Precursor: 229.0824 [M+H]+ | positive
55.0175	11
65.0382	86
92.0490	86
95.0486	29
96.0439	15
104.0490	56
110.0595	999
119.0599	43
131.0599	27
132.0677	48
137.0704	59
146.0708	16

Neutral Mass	228.0760
Formula	C10H8N6O
Smiles	Cc1cccn2c(=O)c(-c3nn[nH]n3)cnc12
Name	Pemirolast
Instrument	Orbitrap ID-X
Collision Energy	NCE 60
